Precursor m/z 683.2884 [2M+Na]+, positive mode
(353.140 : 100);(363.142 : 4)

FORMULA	C17H19FN4O2
PRECURSOR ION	C34H38F2N8NaO4+
INSTRUMENT	Bruker timsTOF Pro 2
COLLISION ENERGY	20 eV
CCS	258.3
